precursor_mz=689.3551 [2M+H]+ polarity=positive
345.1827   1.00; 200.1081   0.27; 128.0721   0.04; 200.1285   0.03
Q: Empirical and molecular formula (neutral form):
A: C19H24N2O4
Q: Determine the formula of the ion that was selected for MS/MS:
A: C38H49N4O8+
Q: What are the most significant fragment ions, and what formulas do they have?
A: 345.1827 C19H25N2O4+, 200.1081 C13H14NO+, 128.0721 C6H10NO2+
Q: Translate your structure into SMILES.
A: CC(C)Cn1cc(C(=O)N2CCOC(CC(=O)O)C2)c2ccccc21
Q: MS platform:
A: Bruker timsTOF Pro 2
Q: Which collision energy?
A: 40 eV
Q: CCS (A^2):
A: 251.7
